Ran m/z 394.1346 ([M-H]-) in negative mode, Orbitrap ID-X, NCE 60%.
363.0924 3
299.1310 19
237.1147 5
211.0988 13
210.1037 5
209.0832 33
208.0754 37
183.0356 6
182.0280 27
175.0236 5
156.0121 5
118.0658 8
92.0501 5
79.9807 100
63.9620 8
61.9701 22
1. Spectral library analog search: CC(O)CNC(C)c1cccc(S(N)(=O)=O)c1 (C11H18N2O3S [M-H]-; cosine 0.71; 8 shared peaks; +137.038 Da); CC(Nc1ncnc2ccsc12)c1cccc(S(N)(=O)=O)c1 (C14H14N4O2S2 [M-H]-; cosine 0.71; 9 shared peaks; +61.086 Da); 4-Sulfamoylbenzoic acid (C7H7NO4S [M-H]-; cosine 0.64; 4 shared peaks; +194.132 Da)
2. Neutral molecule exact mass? 395.1416
3. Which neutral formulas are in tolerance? C21H27Cl2NO2 (0.0 ppm), C20H21N5O2S (+0.7 ppm), C16H30Cl2F3NS (-2.4 ppm), C15H21F4N5OS (+4.0 ppm); 61 CHNOPSFCl formulas within 5 ppm
4. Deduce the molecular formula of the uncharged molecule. C20H21N5O2S
5. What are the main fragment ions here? 209.0832 C12H9N4-; 208.0754 C12H8N4-; 79.9807 H2NO2S-
6. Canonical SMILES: CC(Nc1nc(-c2cccnc2)nc2c1CCC2)c1cccc(S(N)(=O)=O)c1
